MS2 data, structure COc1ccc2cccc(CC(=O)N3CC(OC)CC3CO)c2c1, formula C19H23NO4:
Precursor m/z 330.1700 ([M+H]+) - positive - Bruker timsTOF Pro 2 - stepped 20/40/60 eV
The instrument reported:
82.066(8) | 100.076(8) | 114.092(19) | 128.063(29) | 132.103(57) | 141.071(4) | 156.058(11) | 171.081(100) | 312.160(10) | 330.171(49)
